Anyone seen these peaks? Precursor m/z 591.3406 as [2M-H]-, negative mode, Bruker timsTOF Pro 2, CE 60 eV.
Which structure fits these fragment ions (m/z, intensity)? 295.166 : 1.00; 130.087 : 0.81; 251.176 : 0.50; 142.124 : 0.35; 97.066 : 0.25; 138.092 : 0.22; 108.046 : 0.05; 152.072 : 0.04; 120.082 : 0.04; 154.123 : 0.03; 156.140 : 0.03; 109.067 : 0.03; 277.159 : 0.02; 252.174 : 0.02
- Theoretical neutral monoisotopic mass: 296.1736
- What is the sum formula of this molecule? C15H24N2O4
- Product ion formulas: 295.166 C15H23N2O4-; 251.176 C14H23N2O2-; 142.124 C8H16NO-; 130.087 C6H12NO2-; 97.066 C6H9O-
- 2D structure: CCC(C)C(NC(=O)C(C)Cc1c(C)noc1C)C(=O)O
